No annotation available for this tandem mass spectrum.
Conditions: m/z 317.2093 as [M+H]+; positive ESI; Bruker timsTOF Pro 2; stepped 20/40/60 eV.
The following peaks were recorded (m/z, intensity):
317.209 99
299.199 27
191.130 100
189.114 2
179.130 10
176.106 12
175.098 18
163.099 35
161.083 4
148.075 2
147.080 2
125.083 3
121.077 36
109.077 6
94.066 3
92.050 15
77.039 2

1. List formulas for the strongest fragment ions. 299.199 C16H23N6+; 191.130 C10H15N4+; 179.130 C9H15N4+; 175.098 C9H11N4+; 163.099 C8H11N4+; 121.077 C7H9N2+; 109.077 C6H9N2+; 92.050 C6H6N+
2. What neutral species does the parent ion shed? H2O (water) to 299.199
3. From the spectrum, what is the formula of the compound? C16H24N6O
4. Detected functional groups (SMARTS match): alcohol, aniline nitrogen, pyridine
5. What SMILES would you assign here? c1(N(C)C)nnc(C2CC(O)C(CNc3cccc(C)n3)C2)[nH]1
6. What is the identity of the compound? (1R,2R,4S)-4-[5-(dimethylamino)-4H-1,2,4-triazol-3-yl]-2-{[(6-methylpyridin-2-yl)amino]methyl}cyclopentan-1-ol
